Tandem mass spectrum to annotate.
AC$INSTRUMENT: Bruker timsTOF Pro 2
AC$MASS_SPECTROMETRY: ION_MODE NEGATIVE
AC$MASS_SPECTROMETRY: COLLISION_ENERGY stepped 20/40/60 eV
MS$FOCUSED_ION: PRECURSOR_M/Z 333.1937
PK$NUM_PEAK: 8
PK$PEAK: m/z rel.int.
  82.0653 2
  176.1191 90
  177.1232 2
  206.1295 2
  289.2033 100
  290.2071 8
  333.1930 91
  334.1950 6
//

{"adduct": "[M-H]-", "neutral_mass": "334.2005", "precursor_ion": "C17H25N4O3-", "fragments": "289.2033 C16H25N4O-, 176.1191 C10H14N3-", "neutral_losses": "CO2 (carbon dioxide) to 289.2033", "formula": "C17H26N4O3", "rdbe": "7", "groups": "carboxylic acid; amide; tertiary amine; pyridine; piperazine", "smiles": "C(C(C)C)C(NC(=O)c1ccnc(N2CCN(C)CC2)c1)C(=O)O"}
